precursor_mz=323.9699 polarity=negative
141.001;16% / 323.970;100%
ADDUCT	[M-H]-
FORMULA	C13H12BrNO2S
SMILES	c1ccc(S(=O)(=O)Nc2ccc(Br)cc2C)cc1
NAME	N-(4-bromo-2-methylphenyl)benzenesulfonamide
INSTRUMENT	Orbitrap ID-X
COLLISION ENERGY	NCE 20
